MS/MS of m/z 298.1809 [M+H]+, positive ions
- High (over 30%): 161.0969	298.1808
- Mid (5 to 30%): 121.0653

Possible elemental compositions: C19H23NO2 (+2.5 ppm), C14H24ClN5 (+5.4 ppm), C12H20FN7O (+7.7 ppm), C14H21F2N5 (-9.7 ppm); 19 CHNOPSFCl formulas within 10 ppm. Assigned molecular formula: C19H23NO2. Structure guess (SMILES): CC(C)(C)c1ccc(C(=O)NCCc2ccc(O)cc2)cc1. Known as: 4-tert-butyl-N-[2-(4-hydroxyphenyl)ethyl]benzamide. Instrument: Bruker timsTOF Pro 2. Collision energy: 20 eV. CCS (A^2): 179.4.
